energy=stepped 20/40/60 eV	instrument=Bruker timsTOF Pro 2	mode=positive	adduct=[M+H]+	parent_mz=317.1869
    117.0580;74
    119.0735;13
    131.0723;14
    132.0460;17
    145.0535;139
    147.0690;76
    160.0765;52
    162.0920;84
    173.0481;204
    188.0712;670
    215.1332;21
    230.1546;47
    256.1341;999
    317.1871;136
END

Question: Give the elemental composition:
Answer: C18H24N2O3
Question: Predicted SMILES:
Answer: COc1ccc2c(c1)c(C(=O)NCCO)c(C)n2C1CCCC1
Question: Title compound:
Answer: 1-cyclopentyl-N-(2-hydroxyethyl)-5-methoxy-2-methyl-1H-indole-3-carboxamide
